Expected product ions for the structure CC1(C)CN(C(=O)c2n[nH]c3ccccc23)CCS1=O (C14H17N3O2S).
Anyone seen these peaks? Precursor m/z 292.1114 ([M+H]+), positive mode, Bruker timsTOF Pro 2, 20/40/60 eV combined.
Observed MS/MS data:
LARGE	145.0403
MEDIUM	77.0057 / 90.0344 / 117.0455 / 130.0691 / 148.0797 / 216.1134 / 292.1116
SMALL	72.0812 / 89.0389
